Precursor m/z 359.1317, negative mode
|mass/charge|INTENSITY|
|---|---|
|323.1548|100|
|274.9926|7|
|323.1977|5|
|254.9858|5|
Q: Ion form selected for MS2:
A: [M+Cl]-
Q: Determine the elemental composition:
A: C15H24N4O2S
Q: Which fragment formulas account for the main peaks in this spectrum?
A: 323.1548 C15H23N4O2S-
Q: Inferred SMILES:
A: O=S(=O)(NC1CCNC12CCC2)c1ccnn1CC1CCC1
Q: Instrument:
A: Orbitrap ID-X
Q: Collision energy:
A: NCE 15
